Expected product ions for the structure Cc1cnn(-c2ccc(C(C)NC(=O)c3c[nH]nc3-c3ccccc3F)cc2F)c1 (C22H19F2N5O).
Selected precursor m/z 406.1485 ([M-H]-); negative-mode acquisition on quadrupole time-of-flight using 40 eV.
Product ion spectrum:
406.1488  8.6 "C22H18F2N5O-"
386.1431  8.3 "C22H17FN5O-"
371.1187  7.4 "C21H14FN5O-"
370.1105  3.8 "C21H13FN5O-"
366.1358  2.5 "C22H16N5O-"
210.0672  2.2 "C12H8N3O-"
183.0440  29.1 "C10H5N3O-"
175.0675  3.5 "C10H8FN2-"
168.0324  3.9
161.0518  100.0 "C9H6FN2-"
160.0319  2.2
155.0553  2.2
141.0456  5.0 "C9H5N2-"
CCS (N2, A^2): 204.5
